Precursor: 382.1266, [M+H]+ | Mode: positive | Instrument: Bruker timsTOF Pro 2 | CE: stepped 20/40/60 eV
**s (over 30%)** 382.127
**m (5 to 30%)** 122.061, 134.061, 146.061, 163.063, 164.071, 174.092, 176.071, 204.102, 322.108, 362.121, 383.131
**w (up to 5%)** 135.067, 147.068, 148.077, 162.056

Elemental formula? C19H18F3NO4. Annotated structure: O=C1CCc2cc(OCC(O)COc3cccc(C(F)(F)F)c3)ccc2N1.
